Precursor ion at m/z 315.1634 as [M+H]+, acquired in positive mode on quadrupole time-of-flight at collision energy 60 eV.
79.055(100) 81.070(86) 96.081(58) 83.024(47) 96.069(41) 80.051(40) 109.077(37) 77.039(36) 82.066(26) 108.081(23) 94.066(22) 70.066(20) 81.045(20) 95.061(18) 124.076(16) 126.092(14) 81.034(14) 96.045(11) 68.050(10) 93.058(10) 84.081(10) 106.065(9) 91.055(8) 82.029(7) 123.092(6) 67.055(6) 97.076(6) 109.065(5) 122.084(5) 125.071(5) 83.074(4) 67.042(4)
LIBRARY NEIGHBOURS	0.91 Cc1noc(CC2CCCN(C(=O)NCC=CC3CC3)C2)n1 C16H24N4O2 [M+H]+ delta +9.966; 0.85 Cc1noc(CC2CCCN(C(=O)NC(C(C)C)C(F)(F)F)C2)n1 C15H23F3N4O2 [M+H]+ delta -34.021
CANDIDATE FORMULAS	C13H27FO5S (-0.6 ppm), C14H20F2N4O2 (+2.2 ppm), C13H24F2O6 (+6.5 ppm), C13H22N4O5 (-9.2 ppm); 31 CHNOPSFCl formulas within 10 ppm
FORMULA	C14H20F2N4O2
FRAGMENTS	108.081 C7H10N+; 96.081 C6H10N+; 96.069 C5H8N2+; 83.024 C3H3N2O+; 82.066 C5H8N+; 81.070 C6H9+; 79.055 C6H7+; 77.039 C6H5+
SMILES	C1(NC(=O)N2CCCC(Cc3nc(C)no3)C2)CC(F)(F)C1
NAME	N-(3,3-difluorocyclobutyl)-3-[(3-methyl-1,2,4-oxadiazol-5-yl)methyl]piperidine-1-carboxamide
